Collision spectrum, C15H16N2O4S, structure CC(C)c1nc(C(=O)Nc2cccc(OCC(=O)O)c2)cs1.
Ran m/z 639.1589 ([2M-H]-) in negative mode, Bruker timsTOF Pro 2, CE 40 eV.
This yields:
strong (>30%): 261.0701 [C13H13N2O2S-]
medium (5-30%): 227.0828 275.0859 [C14H15N2O2S-]
Ion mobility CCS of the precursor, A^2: 234.5
